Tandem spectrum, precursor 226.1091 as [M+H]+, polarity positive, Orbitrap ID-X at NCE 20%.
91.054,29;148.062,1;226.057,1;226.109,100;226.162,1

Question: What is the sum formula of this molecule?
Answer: C12H11N5
Question: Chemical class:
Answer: Organoheterocyclic compounds > Imidazopyrimidines > Purines and purine derivatives
Question: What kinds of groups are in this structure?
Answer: benzene ring, imidazole, pyrimidine
Question: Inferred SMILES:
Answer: c1ccc(CNc2ncnc3nc[nH]c23)cc1
Question: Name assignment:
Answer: 6-Benzylaminopurine
